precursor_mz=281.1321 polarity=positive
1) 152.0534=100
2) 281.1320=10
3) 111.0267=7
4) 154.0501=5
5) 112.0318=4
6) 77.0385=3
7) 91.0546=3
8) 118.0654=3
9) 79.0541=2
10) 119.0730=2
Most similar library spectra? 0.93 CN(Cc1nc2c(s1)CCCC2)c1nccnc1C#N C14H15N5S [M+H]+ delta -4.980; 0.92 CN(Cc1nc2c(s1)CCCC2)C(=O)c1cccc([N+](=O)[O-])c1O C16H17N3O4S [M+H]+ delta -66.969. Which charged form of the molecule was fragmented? [M+H]+. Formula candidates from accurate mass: C14H20N2O2S (+1.0 ppm), C9H21ClN6S (+4.0 ppm), C12H25O3PS (-4.9 ppm), C11H19ClF2N4 (-6.5 ppm), C15H21O3P (+7.1 ppm); 25 CHNOPSFCl formulas within 10 ppm. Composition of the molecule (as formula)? C14H20N2O2S. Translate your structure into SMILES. CC1CC(N(C)Cc2nc3c(s2)CCCC3)C(=O)O1. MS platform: Bruker timsTOF Pro 2. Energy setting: stepped 20/40/60 eV. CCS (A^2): 162.5.
